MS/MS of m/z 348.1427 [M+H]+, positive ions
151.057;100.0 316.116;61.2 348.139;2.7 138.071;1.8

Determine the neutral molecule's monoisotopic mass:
347.1355
Which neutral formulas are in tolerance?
C19H22FNO2S (-0.3 ppm), C12H26ClNO8 (+2.1 ppm), C11H26NO9P (+2.6 ppm), C14H25F4NS2 (-3.0 ppm), C12H25ClF2N3O2P (+3.8 ppm); 31 CHNOPSFCl formulas within 5 ppm
Suggest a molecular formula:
C19H22FNO2S
Major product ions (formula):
316.116 C18H19FNOS+; 151.057 C9H11S+
Moieties:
amide, methoxy, benzene ring, thiophene, aryl fluoride
SMILES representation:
c1c(F)cccc1C(CNC(=O)C1(c2cccs2)CCCC1)OC
Instrument:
Orbitrap ID-X
Which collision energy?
NCE 20%
